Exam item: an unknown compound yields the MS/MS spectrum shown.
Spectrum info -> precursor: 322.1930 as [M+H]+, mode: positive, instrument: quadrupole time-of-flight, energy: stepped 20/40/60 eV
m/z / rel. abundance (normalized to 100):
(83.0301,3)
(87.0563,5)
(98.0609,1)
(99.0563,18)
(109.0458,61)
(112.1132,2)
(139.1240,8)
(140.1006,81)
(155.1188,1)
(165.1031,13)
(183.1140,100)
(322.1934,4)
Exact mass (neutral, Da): 321.1853
Precursor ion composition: C17H25FN3O2+
Give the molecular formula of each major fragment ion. 183.1140 C9H15N2O2+, 139.1240 C8H15N2+, 109.0458 C7H6F+, 99.0563 C4H7N2O+, 87.0563 C3H7N2O+
Which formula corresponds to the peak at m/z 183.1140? C9H15N2O2+
Precursor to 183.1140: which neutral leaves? C8H10FN
Any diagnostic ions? 109.0458 = fluorobenzyl
Molecular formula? C17H24FN3O2
How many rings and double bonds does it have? 7
Contained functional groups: lactam; urea; benzene ring; aryl fluoride
Output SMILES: CN(Cc1ccc(F)cc1)C(=O)NCCN1CCCCCC1=O
